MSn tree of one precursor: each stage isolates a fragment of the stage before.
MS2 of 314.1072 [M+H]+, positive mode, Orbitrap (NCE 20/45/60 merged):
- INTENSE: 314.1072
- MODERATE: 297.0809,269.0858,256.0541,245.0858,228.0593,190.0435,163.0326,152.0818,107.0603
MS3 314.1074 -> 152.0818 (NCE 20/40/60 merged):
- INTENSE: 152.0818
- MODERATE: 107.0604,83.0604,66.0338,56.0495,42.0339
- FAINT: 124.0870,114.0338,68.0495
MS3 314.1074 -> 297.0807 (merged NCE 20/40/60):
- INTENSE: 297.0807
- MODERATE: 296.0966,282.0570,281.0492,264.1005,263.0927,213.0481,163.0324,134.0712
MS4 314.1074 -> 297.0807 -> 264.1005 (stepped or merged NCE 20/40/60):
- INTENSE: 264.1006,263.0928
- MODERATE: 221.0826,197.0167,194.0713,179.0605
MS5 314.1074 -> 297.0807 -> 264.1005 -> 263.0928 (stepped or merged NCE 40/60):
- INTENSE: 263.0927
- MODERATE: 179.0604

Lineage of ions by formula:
C15H16N5OS+ -(C8H6N2S)-> C7H10N3O+
C15H16N5OS+ -(H3N)-> C15H13N4OS+ -(HS)-> C15H12N4O+ -(H)-> C15H11N4O+
What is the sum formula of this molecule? C15H15N5OS
Inferred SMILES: Cc1nc2c(c(=O)[nH]1)CN(c1ncnc3sc(C)c(C)c13)C2
